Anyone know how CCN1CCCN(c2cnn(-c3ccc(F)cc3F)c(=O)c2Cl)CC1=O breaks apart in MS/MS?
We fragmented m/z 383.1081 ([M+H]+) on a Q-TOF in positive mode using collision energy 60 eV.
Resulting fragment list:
ABUNDANT, 30-100%: [113.020 [C6H3F2+],141.026,142.047]
LESS ABUNDANT, 5-30%: [72.081 [C4H10N+],84.081 [C5H10N+],128.031,140.033,185.993,206.051,270.026 [C11H7ClF2N3O+],284.040 [C12H9ClF2N3O+]]
CCS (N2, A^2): 183.4
